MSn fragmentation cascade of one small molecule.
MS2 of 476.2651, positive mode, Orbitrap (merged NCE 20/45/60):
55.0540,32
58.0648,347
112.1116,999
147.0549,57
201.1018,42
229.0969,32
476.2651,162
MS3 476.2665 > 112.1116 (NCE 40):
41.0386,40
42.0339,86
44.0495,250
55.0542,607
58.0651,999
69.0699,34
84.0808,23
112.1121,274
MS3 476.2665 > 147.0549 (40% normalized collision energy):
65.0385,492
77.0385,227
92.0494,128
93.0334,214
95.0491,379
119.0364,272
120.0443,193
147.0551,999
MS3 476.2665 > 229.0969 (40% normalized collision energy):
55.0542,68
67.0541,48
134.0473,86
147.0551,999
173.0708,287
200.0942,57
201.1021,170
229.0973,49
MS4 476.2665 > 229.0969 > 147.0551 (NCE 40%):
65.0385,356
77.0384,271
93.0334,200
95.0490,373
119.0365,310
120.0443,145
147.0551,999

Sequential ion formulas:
C27H34N5O3+ -(C20H20N4O3)-> C7H14N+
C27H34N5O3+ -(C19H27N3O2)-> C8H7N2O+
C27H34N5O3+ -(C14H21N3O)-> C13H13N2O2+ -(C5H6O)-> C8H7N2O+
{"adduct": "[M+H]+", "formula": "C27H33N5O3", "smiles": "O=C(CN1CCCCCC1)Nc1cccc(NC(=O)C2CCN(c3nc4ccccc4o3)CC2)c1"}
